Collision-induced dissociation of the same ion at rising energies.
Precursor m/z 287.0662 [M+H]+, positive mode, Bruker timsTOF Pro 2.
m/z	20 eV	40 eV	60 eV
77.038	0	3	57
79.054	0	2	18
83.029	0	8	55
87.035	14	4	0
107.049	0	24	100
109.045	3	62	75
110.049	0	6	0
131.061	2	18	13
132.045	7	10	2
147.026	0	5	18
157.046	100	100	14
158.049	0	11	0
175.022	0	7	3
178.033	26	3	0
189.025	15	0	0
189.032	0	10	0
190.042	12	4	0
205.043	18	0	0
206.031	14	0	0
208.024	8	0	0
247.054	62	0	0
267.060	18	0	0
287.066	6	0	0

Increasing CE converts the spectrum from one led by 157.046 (C8H7F2O+) to one led by 107.049 (C7H7O+).
- Proposed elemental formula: C12H12F2N2O2S
- Structural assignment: FC(F)Oc1cccc(CSCc2nnc(C)o2)c1
